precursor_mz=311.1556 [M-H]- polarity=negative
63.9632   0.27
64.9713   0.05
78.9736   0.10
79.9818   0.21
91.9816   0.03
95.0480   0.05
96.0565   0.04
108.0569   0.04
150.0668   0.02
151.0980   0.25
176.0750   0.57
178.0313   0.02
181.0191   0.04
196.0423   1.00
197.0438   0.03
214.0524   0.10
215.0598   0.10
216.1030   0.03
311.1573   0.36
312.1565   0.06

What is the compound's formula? C14H24N4O2S. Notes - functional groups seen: sulfonamide. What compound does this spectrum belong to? 1-cyclohexyl-N-{3-methyl-5H,6H,7H,8H-[1,2,4]triazolo[4,3-a]pyridin-6-yl}methanesulfonamide. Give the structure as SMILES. Cc1nnc2n1CC(NS(=O)(=O)CC1CCCCC1)CC2. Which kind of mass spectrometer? Bruker timsTOF Pro 2. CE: 40 eV. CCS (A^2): 179.3.
